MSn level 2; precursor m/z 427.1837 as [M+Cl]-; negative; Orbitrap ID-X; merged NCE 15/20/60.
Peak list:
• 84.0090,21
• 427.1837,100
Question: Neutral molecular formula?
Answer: C21H32N2O3S
Question: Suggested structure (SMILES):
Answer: CC(C)(C)c1ccc(C2(NC(=O)CN3CCS(=O)(=O)CC3)CCCC2)cc1
